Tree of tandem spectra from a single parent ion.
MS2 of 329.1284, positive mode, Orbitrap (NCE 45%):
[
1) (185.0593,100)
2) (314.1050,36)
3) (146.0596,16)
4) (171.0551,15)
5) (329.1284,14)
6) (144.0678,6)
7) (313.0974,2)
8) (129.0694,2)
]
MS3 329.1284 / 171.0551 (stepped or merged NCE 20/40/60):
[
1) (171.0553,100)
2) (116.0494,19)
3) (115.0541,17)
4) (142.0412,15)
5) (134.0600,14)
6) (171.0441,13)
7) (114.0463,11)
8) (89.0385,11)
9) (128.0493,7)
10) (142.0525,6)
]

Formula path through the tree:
C21H17N2O2+, minus C11H10O gives C10H7N2O+
Q: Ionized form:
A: [M+H]+
Q: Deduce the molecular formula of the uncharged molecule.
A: C21H16N2O2
Q: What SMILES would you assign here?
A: COc1cc2ccccc2cc1C(=O)Nc1cccc2ncccc12
